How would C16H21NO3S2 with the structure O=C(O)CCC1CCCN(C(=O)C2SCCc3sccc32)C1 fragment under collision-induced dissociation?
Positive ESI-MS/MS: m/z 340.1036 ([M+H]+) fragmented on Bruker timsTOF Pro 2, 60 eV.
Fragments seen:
77.039 ... 22 C6H5+, 96.082 ... 119 C6H10N+, 97.011 ... 31 C5H5S+, 111.027 ... 290 C6H7S+, 121.012 ... 771 C7H5S+, 122.019 ... 744 C7H6S+, 139.976 ... 84 C6H4S2+, 140.108 ... 26 C8H14NO+, 155.000 ... 999 C7H7S2+
